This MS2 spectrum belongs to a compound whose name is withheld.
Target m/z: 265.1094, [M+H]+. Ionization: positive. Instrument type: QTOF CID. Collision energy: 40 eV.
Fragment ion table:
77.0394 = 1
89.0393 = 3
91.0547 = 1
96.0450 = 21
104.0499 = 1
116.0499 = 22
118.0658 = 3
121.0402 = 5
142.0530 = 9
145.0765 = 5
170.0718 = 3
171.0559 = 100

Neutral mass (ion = [M+H]+): 265.1094 - 1.0073 = 264.1021 Da.
Filtering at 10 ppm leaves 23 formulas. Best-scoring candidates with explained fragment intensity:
C12H13FN4O2 -0.5 ppm, 99%
C13H17N2O2P -2.4 ppm, 99%
C15H12N4O +3.8 ppm, 99%
Rather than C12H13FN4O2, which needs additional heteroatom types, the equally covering C15H12N4O is selected (+3.8 ppm, RDBE 12).
Identify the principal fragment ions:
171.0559 C10H7N2O+, loss of C5H6N2
145.0765 C9H9N2+, loss of C6H4N2O
142.0530 C9H6N2+, loss of C6H7N2O
121.0402 C6H5N2O+, loss of C9H8N2
Substructures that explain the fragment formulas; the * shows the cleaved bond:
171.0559 *C(=O)c1ccn(-c2ccccc2)n1
145.0765 *c1ccn(-c2ccccc2)n1
142.0530 *c1ccn(-c2ccccc2)n1
121.0402 *C(=O)Nc1ccncc1
In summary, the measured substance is O=C(Nc1ccncc1)c1ccn(-c2ccccc2)n1, of composition C15H12N4O.
